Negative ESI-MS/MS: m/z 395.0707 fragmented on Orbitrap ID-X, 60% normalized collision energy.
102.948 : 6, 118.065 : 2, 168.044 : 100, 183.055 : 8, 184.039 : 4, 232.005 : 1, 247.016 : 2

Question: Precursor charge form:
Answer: [M-H]-
Question: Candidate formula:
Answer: C20H16N2O5S
Question: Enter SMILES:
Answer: O=C1Nc2ccc(S(=O)(=O)NC(Cc3ccccc3)C(=O)O)c3cccc1c23
